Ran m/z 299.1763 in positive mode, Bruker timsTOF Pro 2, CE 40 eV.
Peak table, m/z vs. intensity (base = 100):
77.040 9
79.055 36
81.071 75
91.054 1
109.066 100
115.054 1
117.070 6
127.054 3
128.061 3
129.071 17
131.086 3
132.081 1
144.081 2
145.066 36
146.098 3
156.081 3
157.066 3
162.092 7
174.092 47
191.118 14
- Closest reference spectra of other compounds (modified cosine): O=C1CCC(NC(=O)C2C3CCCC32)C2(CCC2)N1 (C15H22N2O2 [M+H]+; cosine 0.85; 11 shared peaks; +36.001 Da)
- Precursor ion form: [M+H]+
- Identify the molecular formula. C18H22N2O2
- Main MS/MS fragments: 174.092 C11H12NO+, 109.066 C7H9O+, 81.071 C6H9+
- Indicative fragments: 77.040 = phenyl
- Calc. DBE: 9
- Molecular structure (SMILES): NC(=O)C1CN(C(=O)C2C3CCCC32)CC1c1ccccc1
